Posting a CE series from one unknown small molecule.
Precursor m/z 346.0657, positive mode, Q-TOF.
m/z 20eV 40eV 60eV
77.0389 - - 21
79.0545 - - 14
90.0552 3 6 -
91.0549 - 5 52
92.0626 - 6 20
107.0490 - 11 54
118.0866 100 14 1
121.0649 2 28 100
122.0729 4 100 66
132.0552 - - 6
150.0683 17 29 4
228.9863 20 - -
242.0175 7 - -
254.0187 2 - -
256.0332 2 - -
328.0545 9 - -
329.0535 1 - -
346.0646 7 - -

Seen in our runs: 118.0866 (C5H12NO2+) tops the low-energy scan, 121.0649 (C8H9O+) tops the high-energy scan.
{"adduct": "[M+H]+", "fragments": "228.9863 C9H10BrO2+, 150.0683 C9H10O2+, 122.0729 C8H10O+, 121.0649 C8H9O+, 118.0866 C5H12NO2+, 107.0490 C7H7O+, 91.0549 C7H7+, 79.0545 C6H7+", "formula": "C14H20BrNO4", "smiles": "C(CO)(c1cc(OC)ccc1Br)N(C)C(=O)COCC"}
